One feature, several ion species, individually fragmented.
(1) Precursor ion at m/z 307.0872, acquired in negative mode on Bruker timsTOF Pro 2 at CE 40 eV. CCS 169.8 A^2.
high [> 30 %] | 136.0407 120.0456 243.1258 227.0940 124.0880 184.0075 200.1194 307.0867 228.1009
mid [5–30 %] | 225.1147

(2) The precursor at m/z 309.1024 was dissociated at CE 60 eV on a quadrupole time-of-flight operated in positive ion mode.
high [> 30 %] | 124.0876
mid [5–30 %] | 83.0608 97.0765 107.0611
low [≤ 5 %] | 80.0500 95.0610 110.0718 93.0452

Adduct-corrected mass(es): 308.0945 from 307.0872 as [M-H]-, 308.0951 from 309.1024 as [M+H]+.
{"formula": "C13H16N4O3S", "fragments": "from the [M+H]+ precursor, 124.0876 C6H10N3+, 107.0611 C6H7N2+, 97.0765 C5H9N2+, 80.0500 C5H6N+", "smiles": "Cc1nn(C)c(NS(=O)(=O)c2ccc(C(N)=O)cc2)c1C", "name": "4-[(1,3,4-trimethyl-1H-pyrazol-5-yl)sulfamoyl]benzamide"}
